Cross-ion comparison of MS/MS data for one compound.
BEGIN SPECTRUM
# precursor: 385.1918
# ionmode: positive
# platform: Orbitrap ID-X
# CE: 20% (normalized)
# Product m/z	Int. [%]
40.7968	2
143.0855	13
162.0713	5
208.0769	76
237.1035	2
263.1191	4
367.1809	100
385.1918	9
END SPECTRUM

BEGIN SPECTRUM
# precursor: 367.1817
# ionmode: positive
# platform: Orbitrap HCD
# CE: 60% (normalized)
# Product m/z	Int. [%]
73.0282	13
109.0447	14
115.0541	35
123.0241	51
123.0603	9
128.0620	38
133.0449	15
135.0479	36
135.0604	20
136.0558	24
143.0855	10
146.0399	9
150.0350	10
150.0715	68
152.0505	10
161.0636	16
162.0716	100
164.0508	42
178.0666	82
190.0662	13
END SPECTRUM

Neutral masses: 384.1845 from 385.1918 as [M+H]+; 384.1850 from 367.1817 as [M+H-H2O]+.
Formula: C22H25FN2O3
Fragments: from the [M+H-H2O]+ precursor, 178.0666 C10H9FNO+, 164.0508 C9H7FNO+, 162.0716 C10H9FN+, 150.0715 C9H9FN+, 123.0241 C7H4FO+
Smiles: O=C(NCC1(C(O)c2ccccc2)CC1)c1cc(F)ccc1N1CCOCC1
